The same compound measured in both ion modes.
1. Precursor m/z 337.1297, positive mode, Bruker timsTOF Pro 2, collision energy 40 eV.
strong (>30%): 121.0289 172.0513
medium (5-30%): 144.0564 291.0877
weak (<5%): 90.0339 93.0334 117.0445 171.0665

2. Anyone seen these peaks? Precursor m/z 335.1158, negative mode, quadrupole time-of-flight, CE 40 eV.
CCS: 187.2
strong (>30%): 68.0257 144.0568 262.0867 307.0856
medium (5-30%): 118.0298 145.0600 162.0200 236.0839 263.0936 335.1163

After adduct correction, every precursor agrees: 336.1224 from 337.1297 as [M+H]+; 336.1231 from 335.1158 as [M-H]-.
Which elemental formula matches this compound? C18H16N4O3. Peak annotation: from the [M+H]+ precursor, 291.0877 C16H11N4O2+; 172.0513 C9H6N3O+; 144.0564 C8H6N3+; 121.0289 C7H5O2+; 93.0334 C6H5O+. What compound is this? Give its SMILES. c1cc(NC(=O)c2cccc(-n3cncn3)c2)ccc1C(=O)OCC.
